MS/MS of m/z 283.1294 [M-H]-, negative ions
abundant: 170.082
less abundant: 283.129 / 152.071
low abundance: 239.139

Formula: C13H20N2O5
Fragments: 170.082 C8H12NO3-, 152.071 C8H10NO2-
Name: 4-[5-oxo-1-(propan-2-yl)pyrrolidine-3-carbonyl]morpholine-3-carboxylic acid
Smiles: CC(C)N1CC(C(=O)N2CCOCC2C(=O)O)CC1=O
Instrument: Bruker timsTOF Pro 2
Collision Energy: 20 eV
Ccs: 169.5
